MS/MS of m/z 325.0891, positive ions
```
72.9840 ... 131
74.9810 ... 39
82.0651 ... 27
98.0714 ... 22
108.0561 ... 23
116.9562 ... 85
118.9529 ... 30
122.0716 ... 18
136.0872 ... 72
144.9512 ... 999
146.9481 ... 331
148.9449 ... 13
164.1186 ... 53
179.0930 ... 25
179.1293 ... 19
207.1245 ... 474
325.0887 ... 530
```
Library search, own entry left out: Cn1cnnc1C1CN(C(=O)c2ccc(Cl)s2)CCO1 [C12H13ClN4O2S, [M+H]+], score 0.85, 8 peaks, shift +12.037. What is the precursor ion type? [M+H]+. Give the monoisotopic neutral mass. 324.0812. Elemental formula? C14H17ClN4OS. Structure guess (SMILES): CCn1cnnc1C1CCN(C(=O)c2ccc(Cl)s2)CC1. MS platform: Bruker timsTOF Pro 2. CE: 20/40/60 eV combined. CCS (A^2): 172.3.
